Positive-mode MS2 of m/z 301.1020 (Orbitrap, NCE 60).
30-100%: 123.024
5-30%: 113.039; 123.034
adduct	[M+H]+
neutral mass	300.0944
formula	C13H17FN2O3S
fragments	123.024 C7H4FO+
smiles	CS(=O)(=O)N1CCCN(C(=O)c2ccc(F)cc2)CC1
